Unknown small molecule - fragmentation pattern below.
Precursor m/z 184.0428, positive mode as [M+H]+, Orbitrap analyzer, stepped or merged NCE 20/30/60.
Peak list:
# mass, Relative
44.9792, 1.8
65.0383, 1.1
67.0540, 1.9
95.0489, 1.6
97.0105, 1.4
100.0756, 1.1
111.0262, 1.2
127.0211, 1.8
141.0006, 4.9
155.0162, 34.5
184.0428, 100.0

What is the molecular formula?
C8H9NO2S
Translate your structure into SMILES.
O=C(O)c1cc2c(s1)CCNC2
Proposed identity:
4,5,6,7-tetrahydrothieno[3,2-c]pyridine-2-carboxylic acid
